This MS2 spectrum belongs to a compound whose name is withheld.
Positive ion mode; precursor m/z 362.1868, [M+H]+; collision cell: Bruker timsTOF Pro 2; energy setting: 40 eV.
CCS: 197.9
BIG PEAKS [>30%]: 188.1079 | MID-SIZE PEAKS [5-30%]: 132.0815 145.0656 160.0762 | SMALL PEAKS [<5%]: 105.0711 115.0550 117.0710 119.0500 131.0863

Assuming [M+H]+, subtracting the adduct gives 362.1868 - 1.0073 = 361.1795 Da for the neutral.
Accurate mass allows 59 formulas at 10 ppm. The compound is C22H23N3O2 (+1.4 ppm, 13 rings plus double bonds).
Consistent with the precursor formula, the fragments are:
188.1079 C12H14NO+, loss of C10H10N2O
160.0762 C10H10NO+, loss of C12H14N2O
145.0656 C10H9O+, loss of C12H15N3O
132.0815 C9H10N+, loss of C13H14N2O2
Explained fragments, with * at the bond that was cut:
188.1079 *CN1CCC2(C1)OCc1ccccc12
Hence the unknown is c1(CC)ccc(-c2noc(CN3CCC4(C3)OCc3ccccc34)n2)cc1, corresponding to C22H23N3O2.
